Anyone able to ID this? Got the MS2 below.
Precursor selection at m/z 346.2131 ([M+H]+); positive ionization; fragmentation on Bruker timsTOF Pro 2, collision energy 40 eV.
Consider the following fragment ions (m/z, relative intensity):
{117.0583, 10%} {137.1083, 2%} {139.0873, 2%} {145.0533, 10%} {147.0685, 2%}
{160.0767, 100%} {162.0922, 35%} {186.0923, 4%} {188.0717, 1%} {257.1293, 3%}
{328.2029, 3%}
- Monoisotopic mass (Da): 345.2052
- Best-matching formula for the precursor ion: C19H28N3O3+
- Identify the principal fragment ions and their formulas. 162.0922 C10H12NO+; 160.0767 C10H10NO+; 145.0533 C9H7NO+; 117.0583 C8H7N+
- Loss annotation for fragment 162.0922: C9H16N2O2
- Assigned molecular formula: C19H27N3O3
- Deduced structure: COc1ccc2c(ccn2CC(=O)N2CCN(CC(C)(C)O)CC2)c1
